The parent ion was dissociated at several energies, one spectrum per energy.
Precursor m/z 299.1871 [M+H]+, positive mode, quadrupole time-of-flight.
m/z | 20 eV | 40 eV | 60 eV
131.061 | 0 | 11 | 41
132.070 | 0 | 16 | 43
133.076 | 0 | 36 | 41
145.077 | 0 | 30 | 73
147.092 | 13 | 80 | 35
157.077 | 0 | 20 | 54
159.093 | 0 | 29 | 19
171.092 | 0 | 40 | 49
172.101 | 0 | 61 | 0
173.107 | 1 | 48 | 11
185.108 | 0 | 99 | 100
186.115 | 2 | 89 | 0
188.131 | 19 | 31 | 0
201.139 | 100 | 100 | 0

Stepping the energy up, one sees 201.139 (C13H17N2+) lose its lead to 185.108 (C12H13N2+).
Which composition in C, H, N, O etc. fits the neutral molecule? C17H22N4O. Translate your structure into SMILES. CCc1nnc(CN2CCN(CC3CC3)c3ccccc32)o1. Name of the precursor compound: 1-(cyclopropylmethyl)-4-[(5-ethyl-1,3,4-oxadiazol-2-yl)methyl]-1,2,3,4-tetrahydroquinoxaline.
